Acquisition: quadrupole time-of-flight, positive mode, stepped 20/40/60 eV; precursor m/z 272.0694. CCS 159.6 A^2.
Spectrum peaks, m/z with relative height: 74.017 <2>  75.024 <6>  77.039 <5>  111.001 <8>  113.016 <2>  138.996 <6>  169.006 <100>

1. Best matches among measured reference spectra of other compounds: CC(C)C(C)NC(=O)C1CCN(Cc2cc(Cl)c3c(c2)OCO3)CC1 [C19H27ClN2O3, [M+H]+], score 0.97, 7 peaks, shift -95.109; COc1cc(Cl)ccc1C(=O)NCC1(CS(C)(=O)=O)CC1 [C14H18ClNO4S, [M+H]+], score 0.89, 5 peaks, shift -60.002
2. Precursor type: [M+H]+
3. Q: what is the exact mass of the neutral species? 271.0611
4. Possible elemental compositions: C8H15FNO6P (+0.1 ppm), C13H10ClN5 (-1.3 ppm), C8H7F2N7O2 (-3.0 ppm), C12H14ClNO4 (+3.6 ppm), C10H11ClFN5O (-5.5 ppm); 35 CHNOPSFCl formulas within 10 ppm
5. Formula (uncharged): C12H14ClNO4
6. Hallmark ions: 77.039 = phenyl
7. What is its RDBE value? 6
8. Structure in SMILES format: c1(Cl)cc(CN(C)CCC(=O)O)cc2c1OCO2
9. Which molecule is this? 3-{[(7-chloro-1,3-dioxaindan-5-yl)methyl](methyl)amino}propanoic acid
